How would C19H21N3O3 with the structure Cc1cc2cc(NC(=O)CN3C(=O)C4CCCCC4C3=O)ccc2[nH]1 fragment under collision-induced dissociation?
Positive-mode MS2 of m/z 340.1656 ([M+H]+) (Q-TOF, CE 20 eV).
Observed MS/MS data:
166.0870 100 C9H12NO2+
340.1675 72 C19H22N3O3+
147.0924 36 C9H11N2+
194.0810 28 C10H12NO3+
322.1543 23 C19H20N3O2+
194.0860 6
323.1636 5
146.0844 3 C9H10N2+
291.1617 3
159.1162 2
CCS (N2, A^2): 182.9
